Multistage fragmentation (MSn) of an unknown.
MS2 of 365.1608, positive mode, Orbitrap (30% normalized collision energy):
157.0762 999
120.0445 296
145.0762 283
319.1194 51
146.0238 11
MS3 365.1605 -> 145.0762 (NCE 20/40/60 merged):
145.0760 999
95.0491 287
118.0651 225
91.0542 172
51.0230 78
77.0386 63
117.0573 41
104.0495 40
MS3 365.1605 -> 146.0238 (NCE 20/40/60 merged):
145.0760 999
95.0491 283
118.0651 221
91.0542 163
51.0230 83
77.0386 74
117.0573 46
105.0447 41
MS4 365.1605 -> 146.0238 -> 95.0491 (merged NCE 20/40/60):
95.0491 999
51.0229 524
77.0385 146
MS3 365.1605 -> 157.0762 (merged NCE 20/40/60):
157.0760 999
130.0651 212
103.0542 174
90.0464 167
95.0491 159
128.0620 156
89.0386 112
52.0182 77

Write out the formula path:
C20H21N4O3+ -(C11H12N2O3)-> C9H9N2+
C20H21N4O3+ -(C12H17N3O)-> C8H4NO2+
C20H21N4O3+ -(C10H12N2O3)-> C10H9N2+
Question: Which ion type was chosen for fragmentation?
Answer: [M+H]+
Question: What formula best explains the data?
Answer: C20H20N4O3
Question: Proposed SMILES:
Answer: CCOC(=O)c1ccc(NC(=O)NCc2ccc(-n3cccn3)cc2)cc1
